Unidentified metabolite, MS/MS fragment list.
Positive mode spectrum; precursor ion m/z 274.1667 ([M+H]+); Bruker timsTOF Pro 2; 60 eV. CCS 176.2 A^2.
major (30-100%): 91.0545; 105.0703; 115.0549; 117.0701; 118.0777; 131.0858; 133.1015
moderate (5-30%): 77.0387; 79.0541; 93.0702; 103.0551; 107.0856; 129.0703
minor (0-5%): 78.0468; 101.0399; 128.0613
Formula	C14H19N5O
Smiles	C(C)(NC(=O)Cn1nnnc1C)c1ccc(C)c(C)c1
Name	N-[1-(3,4-dimethylphenyl)ethyl]-2-(5-methyl-1H-1,2,3,4-tetrazol-1-yl)acetamide
